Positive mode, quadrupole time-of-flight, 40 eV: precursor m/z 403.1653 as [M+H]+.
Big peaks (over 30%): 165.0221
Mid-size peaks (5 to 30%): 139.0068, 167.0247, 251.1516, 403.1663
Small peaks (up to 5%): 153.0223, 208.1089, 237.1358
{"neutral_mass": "402.1571", "precursor_ion": "C19H24ClN6O2+", "fragments": "165.0221 C8H6ClN2+", "formula": "C19H23ClN6O2", "rdbe": "11", "groups": "amide, methoxy, tertiary amine, pyridine, piperidine, imidazole, pyrazole", "smiles": "COCC(=O)Nc1c[nH]nc1C1CCCN(Cc2cn3cc(Cl)ccc3n2)C1"}
